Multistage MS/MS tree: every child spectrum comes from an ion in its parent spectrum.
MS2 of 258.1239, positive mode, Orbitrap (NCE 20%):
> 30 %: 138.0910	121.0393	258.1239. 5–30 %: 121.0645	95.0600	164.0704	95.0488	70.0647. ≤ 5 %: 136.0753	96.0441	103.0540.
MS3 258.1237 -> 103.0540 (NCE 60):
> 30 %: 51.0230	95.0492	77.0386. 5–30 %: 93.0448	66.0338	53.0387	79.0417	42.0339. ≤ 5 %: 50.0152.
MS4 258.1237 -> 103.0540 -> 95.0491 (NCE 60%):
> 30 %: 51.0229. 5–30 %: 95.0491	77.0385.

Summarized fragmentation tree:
C14H16N3O2+ -(C6H9N3O2)-> C8H7+
Q: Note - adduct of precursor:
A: [M+H]+
Q: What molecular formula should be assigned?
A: C14H15N3O2
Q: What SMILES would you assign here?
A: O=C(Nc1ccncc1)N1CCCC1c1ccco1
